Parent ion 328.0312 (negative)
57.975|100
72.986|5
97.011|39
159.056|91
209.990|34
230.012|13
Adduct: [M-H]-
Formula: C16H12ClN3OS
Smiles: O=C(Cc1ccccc1)Nc1nnc(-c2ccccc2Cl)s1
Instrument: Orbitrap ID-X
Collision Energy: 45% (normalized)
